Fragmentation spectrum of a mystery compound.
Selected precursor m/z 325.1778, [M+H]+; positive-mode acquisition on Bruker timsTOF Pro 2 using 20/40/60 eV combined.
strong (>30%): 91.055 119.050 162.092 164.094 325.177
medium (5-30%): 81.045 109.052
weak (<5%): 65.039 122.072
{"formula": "C17H20N6O", "smiles": "Cc1cccc(C(=O)NCCNc2c(C)c(C)nc3ncnn23)c1", "name": "N-[2-({5,6-dimethyl-[1,2,4]triazolo[1,5-a]pyrimidin-7-yl}amino)ethyl]-3-methylbenzamide"}
